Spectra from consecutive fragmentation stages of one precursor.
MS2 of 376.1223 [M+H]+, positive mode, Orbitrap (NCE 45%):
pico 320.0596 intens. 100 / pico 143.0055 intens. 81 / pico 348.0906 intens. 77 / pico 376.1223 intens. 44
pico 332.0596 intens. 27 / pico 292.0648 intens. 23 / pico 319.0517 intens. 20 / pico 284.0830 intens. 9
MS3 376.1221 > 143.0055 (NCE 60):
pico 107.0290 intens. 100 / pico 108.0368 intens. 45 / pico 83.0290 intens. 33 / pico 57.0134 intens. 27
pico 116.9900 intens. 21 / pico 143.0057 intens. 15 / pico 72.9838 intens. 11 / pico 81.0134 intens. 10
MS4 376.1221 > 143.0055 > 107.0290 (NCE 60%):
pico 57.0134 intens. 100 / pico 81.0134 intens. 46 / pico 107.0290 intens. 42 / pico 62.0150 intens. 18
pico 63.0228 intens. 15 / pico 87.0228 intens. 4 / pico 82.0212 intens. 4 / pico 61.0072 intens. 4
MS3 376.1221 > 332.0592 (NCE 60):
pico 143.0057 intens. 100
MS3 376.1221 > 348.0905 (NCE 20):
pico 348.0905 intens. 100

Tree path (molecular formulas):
C19H20ClFN3O2+ -(C12H15N3O2)-> C7H5ClF+ -(ClH)-> C7H4F+
C19H20ClFN3O2+ -(C3H8)-> C16H12ClFN3O2+
C19H20ClFN3O2+ -(C2H4)-> C17H16ClFN3O2+
Formula: C19H19ClFN3O2
Smiles: CCOc1cc2ncnc(NCc3c(F)cccc3Cl)c2cc1OCC
Name: N-(2-chloro-6-fluorobenzyl)-6,7-diethoxyquinazolin-4-amine
